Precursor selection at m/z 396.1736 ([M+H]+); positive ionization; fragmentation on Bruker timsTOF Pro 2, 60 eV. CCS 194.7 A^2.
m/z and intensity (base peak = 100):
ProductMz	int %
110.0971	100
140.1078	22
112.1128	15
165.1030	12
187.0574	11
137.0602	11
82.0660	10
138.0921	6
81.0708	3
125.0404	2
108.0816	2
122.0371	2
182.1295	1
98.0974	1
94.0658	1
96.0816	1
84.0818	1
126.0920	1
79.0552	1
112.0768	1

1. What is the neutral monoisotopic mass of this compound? 395.1657
2. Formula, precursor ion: C19H24F2N3O4+
3. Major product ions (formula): 140.1078 C8H14NO+; 112.1128 C7H14N+; 110.0971 C7H12N+
4. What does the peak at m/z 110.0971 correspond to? C7H12N+
5. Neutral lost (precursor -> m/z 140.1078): C11H10F2N2O3
6. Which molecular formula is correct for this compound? C19H23F2N3O4
7. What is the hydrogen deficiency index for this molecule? 9
8. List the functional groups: methoxy, tertiary amine, benzene ring, piperidine, morpholine
9. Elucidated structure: COc1ccc(Cc2nc(C3CN4CCCCC4CO3)no2)cc1OC(F)F
